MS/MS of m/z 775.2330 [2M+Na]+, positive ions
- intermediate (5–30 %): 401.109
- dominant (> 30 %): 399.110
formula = C17H20N4O4S
rdbe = 10
instrument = Bruker timsTOF Pro 2
collision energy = stepped 20/40/60 eV
ccs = 289.0
